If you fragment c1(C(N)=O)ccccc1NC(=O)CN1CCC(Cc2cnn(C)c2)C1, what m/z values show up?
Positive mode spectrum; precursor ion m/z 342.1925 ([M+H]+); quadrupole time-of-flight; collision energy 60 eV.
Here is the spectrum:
big peaks, over 30%: m/z 95.0617 [C5H7N2+]	135.0927 [C8H11N2+]
mid-size peaks, 5 to 30%: m/z 77.0401 [C6H5+]	93.0580 [C6H7N+]	94.0664 [C6H8N+]	108.0820 [C7H10N+]	120.0692 [C7H8N2+]	133.0768 [C8H9N2+]
Ion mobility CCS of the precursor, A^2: 185.6
